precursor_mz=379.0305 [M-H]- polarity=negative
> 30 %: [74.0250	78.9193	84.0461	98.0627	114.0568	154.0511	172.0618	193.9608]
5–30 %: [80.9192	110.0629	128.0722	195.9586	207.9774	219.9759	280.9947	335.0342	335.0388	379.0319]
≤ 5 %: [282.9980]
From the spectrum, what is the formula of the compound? C16H17BrN2O4. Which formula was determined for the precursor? C16H16BrN2O4-. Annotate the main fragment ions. 193.9608 C8H5BrN-, 172.0618 C7H10NO4-, 154.0511 C7H8NO3-, 114.0568 C5H8NO2-, 98.0627 C5H8NO-, 84.0461 C4H6NO-, 78.9193 Br-, 74.0250 C2H4NO2-. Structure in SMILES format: O=C(NC(Cc1c[nH]c2ccc(Br)cc12)C(=O)O)C1CCOC1. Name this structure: 3-(5-bromo-1H-indol-3-yl)-2-[(oxolan-3-yl)formamido]propanoic acid. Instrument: Bruker timsTOF Pro 2. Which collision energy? 40 eV. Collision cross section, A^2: 180.0.
